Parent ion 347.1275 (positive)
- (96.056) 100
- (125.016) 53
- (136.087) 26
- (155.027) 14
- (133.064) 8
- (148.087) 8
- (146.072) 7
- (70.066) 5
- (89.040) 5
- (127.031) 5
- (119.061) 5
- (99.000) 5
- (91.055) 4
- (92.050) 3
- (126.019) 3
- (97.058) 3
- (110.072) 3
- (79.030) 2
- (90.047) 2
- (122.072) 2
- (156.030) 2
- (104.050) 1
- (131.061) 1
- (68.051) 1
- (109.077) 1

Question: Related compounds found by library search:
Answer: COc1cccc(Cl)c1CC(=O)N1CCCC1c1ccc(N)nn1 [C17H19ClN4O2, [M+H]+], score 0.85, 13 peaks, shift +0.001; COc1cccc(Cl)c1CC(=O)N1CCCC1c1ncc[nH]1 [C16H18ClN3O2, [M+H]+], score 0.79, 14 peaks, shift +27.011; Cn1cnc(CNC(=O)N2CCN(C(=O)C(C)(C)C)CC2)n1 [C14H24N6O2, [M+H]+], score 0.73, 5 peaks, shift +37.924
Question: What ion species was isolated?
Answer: [M+H]+
Question: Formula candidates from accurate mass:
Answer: C14H28ClFO2S2 (-0.3 ppm), C17H19ClN4O2 (+1.6 ppm), C17H18F4O3 (+2.9 ppm), C13H25F2O4PS (+6.6 ppm), C17H24F2OS2 (-9.9 ppm); 90 CHNOPSFCl formulas within 10 ppm
Question: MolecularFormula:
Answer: C17H19ClN4O2
Question: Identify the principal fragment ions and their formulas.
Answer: 155.027 C8H8ClO+, 136.087 C7H10N3+, 133.064 C9H9O+, 125.016 C7H6Cl+, 96.056 C4H6N3+
Question: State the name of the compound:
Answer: 2-(2-chloro-6-methoxyphenyl)-N-[6-(pyrrolidin-2-yl)pyridazin-3-yl]acetamide
Question: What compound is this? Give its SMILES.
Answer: COc1cccc(Cl)c1CC(=O)Nc1ccc(C2CCCN2)nn1
Question: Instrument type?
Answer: Bruker timsTOF Pro 2
Question: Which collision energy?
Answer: 60 eV
Question: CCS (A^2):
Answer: 185.4
